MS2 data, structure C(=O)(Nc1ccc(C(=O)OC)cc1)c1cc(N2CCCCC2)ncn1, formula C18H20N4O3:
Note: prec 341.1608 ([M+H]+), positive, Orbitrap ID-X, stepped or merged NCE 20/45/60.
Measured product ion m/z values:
peak_mz	55.0540	69.0696	80.0491	81.0444	107.0600	108.0804	118.0648	120.0442	135.0914	323.1499	341.1603
Int.	3	3	3	3	2	3	5	3	99	20	100
ion	C4H7+	C5H9+	-	C4H5N2+	-	C7H10N+	-	C7H6NO+	-	C18H19N4O2+	C18H21N4O3+
